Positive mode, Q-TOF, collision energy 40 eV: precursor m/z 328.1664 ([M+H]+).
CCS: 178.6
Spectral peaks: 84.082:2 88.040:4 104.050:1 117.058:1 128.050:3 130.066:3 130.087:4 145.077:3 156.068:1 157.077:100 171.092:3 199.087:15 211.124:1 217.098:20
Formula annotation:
C18H21N3O3
Molecule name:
2-[N-cyclobutyl-3-(1-phenyl-1H-pyrazol-4-yl)propanamido]acetic acid
Give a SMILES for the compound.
O=C(O)CN(C(=O)CCc1cnn(-c2ccccc2)c1)C1CCC1
